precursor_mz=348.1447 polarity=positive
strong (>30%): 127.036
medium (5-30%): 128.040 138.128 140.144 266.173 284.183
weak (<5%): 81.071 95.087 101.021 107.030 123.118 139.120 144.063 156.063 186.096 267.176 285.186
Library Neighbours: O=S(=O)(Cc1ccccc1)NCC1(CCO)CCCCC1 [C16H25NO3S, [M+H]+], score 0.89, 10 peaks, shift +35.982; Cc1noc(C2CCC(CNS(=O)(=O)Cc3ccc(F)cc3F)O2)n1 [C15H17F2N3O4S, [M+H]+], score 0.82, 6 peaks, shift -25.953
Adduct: [M+H]+
Neutral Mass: 347.1367
Formula: C16H23F2NO3S
Smiles: O=S(=O)(Cc1c(F)cccc1F)NCC1(CCO)CCCCC1
Instrument: Bruker timsTOF Pro 2
Collision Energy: stepped 20/40/60 eV
Ccs: 173.2
